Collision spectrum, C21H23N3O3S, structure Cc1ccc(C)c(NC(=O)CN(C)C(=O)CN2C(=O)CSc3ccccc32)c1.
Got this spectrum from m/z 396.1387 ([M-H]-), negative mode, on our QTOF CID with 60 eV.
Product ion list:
**high (> 30 %)** 120.082
**mid (5–30 %)** 130.067 134.008 136.023 164.017 191.120
**low (≤ 5 %)** 162.002 173.109
Collision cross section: 195.2
